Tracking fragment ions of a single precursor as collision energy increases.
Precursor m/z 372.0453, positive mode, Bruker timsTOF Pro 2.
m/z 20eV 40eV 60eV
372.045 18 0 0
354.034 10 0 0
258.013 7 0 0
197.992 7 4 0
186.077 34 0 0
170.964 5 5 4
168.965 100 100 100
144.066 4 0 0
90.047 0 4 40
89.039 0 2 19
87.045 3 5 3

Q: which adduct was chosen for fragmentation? [M+H]+
Key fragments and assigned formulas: 186.077 C8H12NO4+, 168.965 C7H6Br+, 90.047 C7H6+, 89.039 C7H5+
Elemental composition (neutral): C15H18BrNO5
Q: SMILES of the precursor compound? O=C(O)CCN(Cc1cccc(Br)c1)C(=O)C1COCCO1
Molecule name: 3-{N-[(3-bromophenyl)methyl]-1-(1,4-dioxan-2-yl)formamido}propanoic acid
